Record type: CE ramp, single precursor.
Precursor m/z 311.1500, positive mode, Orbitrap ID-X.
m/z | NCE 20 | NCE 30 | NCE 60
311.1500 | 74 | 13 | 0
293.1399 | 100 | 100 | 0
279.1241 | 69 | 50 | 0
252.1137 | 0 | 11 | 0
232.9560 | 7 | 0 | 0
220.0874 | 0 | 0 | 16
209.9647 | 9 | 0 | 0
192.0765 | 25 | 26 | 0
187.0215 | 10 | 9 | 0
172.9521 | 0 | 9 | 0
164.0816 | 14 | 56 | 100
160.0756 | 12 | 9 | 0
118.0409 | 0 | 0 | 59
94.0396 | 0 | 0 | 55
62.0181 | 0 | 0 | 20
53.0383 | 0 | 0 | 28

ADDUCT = [M+H]+
FRAGMENTS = 293.1399 C17H17N4O+, 279.1241 C16H15N4O+
FORMULA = C17H18N4O2
NAME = 7-ETHYL-N-(2-METHOXY-5-METHYLPHENYL)PYRAZOLO[1,5-A]PYRIMIDINE-5-CARBOXAMIDE
SMILES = c1c(C)ccc(OC)c1NC(=O)c1cc(CC)n2nccc2n1
